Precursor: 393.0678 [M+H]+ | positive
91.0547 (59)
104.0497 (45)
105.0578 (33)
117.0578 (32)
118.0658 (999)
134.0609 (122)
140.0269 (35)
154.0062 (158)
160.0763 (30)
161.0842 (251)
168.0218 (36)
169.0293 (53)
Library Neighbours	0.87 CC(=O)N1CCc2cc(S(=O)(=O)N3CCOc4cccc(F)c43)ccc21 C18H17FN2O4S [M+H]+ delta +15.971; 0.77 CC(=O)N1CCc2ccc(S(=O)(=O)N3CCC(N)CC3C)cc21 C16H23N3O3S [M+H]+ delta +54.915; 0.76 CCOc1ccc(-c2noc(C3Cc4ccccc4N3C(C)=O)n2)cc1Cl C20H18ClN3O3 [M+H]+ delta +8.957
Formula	C18H17ClN2O4S
Diagnostic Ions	91.0547 = benzyl/tropylium
Groups	amide; aniline nitrogen; sulfonamide; benzene ring; aryl chloride
Smiles	CC(=O)N1CCc2cc(S(=O)(=O)N3CCOc4ccc(Cl)cc43)ccc21
Name	1-{5-[(6-chloro-3,4-dihydro-2H-1,4-benzoxazin-4-yl)sulfonyl]-2,3-dihydro-1H-indol-1-yl}ethan-1-one
Instrument	Bruker timsTOF Pro 2
Collision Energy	60 eV
Ccs	193.1
